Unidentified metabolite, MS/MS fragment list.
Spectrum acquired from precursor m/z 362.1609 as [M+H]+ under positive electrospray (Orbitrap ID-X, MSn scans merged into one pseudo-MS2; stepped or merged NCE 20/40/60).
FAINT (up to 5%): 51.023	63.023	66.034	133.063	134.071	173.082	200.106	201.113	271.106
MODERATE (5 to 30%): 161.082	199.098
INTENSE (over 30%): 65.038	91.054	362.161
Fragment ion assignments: 199.098 C11H11N4+, 161.082 C8H9N4+, 91.054 C7H7+, 65.038 C5H5+, 63.023 C5H3+
What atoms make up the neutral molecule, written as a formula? C20H19N5O2
Degrees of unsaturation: 14
Functional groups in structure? imide; benzene ring; pyrrolidine; pyrazole; pyrimidine
What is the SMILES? Cc1cc(N2CC3C(=O)N(Cc4ccccc4)C(=O)C3C2)n2nccc2n1
